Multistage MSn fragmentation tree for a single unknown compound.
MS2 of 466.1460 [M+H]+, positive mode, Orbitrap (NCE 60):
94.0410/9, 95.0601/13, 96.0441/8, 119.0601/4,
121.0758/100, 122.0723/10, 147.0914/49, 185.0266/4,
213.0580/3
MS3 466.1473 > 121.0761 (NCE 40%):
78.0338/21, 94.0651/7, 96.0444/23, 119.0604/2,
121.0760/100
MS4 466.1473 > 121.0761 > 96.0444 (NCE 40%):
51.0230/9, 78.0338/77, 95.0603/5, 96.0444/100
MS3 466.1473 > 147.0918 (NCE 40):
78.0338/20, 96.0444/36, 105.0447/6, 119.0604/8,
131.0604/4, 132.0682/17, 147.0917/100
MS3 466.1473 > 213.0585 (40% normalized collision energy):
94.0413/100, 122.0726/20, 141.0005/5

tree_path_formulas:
C21H28N3O5S2+ -(C14H19NO5S2)-> C7H9N2+
C21H28N3O5S2+ -(C12H17NO5S2)-> C9H11N2+
C21H28N3O5S2+ -(C11H15N3O2S)-> C10H13O3S+
Composition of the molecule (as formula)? C21H27N3O5S2. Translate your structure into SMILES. CCOc1ccc(S(=O)(=O)C2CS(=O)(=O)CC2N2CCN(c3ccccn3)CC2)cc1.
